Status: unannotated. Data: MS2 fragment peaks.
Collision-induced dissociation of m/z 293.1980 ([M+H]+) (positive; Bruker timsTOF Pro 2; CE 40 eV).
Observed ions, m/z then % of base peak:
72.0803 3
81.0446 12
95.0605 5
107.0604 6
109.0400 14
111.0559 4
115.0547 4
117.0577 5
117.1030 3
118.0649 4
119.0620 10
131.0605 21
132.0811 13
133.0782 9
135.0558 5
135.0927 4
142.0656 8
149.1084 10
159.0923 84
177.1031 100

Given [M+H]+, one obtains M = 293.1980 - 1.0073 = 292.1907 Da.
10 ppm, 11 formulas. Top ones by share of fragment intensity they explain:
C15H24N4O2 +2.7 ppm, 92%
C10H25ClN8 +5.7 ppm, 44%
C8H21FN10O +8.0 ppm, 83%
Formula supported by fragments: C15H24N4O2, +2.7 ppm, RDBE 6.
Product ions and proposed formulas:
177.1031 C10H13N2O+, loss of C5H12N2O
159.0923 C10H11N2+, loss of C5H14N2O2
149.1084 C9H13N2+, loss of C6H12N2O2
132.0811 C9H10N+, loss of C6H15N3O2
131.0605 C8H7N2+, loss of C7H18N2O2
109.0400 C5H5N2O+, loss of C10H20N2O
81.0446 C4H5N2+, loss of C11H20N2O2
We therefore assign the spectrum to C1CCCCC1c1n[nH]cc1C(=O)N(CC(N)=O)C(C)C, a compound of formula C15H24N4O2.
